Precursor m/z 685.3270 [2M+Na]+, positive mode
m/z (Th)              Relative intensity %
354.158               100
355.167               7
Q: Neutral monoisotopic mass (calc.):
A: 331.1696
Q: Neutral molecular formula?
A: C18H22FN3O2
Q: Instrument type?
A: Bruker timsTOF Pro 2
Q: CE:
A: 20/40/60 eV combined
Q: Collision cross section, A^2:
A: 264.5
